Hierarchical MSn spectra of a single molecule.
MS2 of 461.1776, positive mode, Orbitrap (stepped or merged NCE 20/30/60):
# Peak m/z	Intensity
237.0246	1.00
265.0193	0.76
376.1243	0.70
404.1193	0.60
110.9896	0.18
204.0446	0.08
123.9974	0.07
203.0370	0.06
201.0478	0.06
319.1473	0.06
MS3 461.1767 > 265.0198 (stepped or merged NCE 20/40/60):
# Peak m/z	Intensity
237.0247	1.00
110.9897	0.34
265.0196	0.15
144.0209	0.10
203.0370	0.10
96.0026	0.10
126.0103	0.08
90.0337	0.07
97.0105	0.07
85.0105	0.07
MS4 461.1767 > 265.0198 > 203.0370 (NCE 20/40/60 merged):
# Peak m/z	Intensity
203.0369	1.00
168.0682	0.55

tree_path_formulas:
C23H30ClN4O2S+ -(C11H20N2O)-> C12H10ClN2OS+ -(CH2OS)-> C11H8ClN2+
Identify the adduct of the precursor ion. [M+H]+
Which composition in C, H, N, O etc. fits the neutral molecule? C23H29ClN4O2S
Structure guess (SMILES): c1(C)ncc(Cl)cc1NCc1ccc(C(=O)NC(CC2CCCC2)C(=O)NC2CC2)s1
